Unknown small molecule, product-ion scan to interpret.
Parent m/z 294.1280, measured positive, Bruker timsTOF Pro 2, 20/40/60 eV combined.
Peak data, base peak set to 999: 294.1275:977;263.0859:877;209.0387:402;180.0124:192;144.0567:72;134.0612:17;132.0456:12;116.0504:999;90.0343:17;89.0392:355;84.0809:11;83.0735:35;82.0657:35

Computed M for [M+H]+: 294.1280 - 1.0073 = 293.1207
Exam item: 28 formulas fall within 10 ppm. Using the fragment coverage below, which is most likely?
C22H15N +0.9 ppm, 90%
C12H13F2N7 +2.3 ppm, 94%
C14H19N3O2S +3.2 ppm, 100%
C16H20ClNO2 +8.4 ppm, 94%
C15H20NO3P +9.0 ppm, 94%
Flag: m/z 180.0124 has no C12H13F2N7-derived formula; C14H19N3O2S gives C8H6NO2S+.
Going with C14H19N3O2S here - most fragments fit it, +3.2 ppm off, RDBE 7.
How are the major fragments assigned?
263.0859 C13H15N2O2S+, loss of methylamine (CH5N)
209.0387 C9H9N2O2S+, loss of C5H11N
180.0124 C8H6NO2S+, loss of C6H14N2
116.0504 C8H6N+, loss of C6H14N2O2S
89.0392 C7H5+, loss of C7H15N3O2S
These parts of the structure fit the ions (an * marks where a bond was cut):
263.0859 *C1CCN(S(=O)(=O)c2cc(C#N)ccc2C)CC1
180.0124 *S(=O)(=O)c1cc(C#N)ccc1C
116.0504 *c1cc(C#N)ccc1C
89.0392 *c1ccc(C)c(*)c1
It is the C14H19N3O2S compound drawn as CNC1CCN(S(=O)(=O)c2cc(C#N)ccc2C)CC1.
